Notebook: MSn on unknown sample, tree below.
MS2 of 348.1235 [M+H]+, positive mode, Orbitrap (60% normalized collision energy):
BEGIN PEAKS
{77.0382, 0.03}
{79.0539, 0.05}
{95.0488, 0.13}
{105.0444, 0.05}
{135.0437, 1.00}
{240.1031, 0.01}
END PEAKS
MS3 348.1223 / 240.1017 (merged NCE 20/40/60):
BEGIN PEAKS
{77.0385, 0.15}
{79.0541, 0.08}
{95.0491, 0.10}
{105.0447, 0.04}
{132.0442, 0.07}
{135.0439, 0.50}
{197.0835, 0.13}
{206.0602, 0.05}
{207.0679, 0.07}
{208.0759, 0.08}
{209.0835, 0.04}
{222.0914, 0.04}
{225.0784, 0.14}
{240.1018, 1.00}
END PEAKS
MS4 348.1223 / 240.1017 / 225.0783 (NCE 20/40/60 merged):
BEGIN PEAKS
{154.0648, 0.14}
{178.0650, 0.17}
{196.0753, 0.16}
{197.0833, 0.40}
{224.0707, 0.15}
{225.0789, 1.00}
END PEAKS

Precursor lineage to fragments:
C21H18NO4+, minus C6H4O2 gives C15H14NO2+, minus CH3 gives C14H11NO2+
{"formula": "C21H17NO4", "smiles": "c1ccc(C(=O)Nc2ccc3c(c2)COc2ccccc2O3)c(OC)c1"}
